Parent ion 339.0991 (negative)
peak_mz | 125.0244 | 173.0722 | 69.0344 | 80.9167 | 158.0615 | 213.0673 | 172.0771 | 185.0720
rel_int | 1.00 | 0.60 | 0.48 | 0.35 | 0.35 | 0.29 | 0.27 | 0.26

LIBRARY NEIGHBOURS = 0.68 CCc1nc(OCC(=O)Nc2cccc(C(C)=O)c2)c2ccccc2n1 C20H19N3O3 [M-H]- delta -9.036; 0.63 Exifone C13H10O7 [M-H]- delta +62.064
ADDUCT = [M-H]-
CANDIDATE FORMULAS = C9H18F2N8S2 (0.0 ppm), C10H18ClFN6O4 (+0.5 ppm), C18H16N2O5 (+1.3 ppm), C11H13F5N6O (-2.1 ppm), C19H12N6O (-2.6 ppm); 40 CHNOPSFCl formulas within 5 ppm
FORMULA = C18H16N2O5
SMILES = c1c(C)occ(OCC(=O)Nc2ccc3c(C)cc(=O)[nH]c3c2)c1=O
INSTRUMENT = Orbitrap ID-X
COLLISION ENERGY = NCE 60
